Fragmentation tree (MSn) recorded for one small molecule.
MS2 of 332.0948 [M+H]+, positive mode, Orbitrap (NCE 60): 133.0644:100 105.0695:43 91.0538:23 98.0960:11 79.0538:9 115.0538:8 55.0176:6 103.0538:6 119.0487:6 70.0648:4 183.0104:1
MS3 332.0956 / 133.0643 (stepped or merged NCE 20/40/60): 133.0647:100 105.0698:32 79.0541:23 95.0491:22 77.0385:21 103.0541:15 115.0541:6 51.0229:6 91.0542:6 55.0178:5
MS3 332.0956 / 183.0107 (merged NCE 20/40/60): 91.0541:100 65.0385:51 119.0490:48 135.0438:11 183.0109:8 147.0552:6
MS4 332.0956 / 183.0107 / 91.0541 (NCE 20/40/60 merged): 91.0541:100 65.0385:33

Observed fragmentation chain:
C17H18NO4S+, minus C8H9NO3S gives C9H9O+
C17H18NO4S+, minus C9H11NO gives C8H7O3S+, minus CO3S gives C7H7+
{"formula": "C17H17NO4S", "smiles": "O=C(CC1OCCc2ccccc21)NS(=O)(=O)c1ccccc1"}
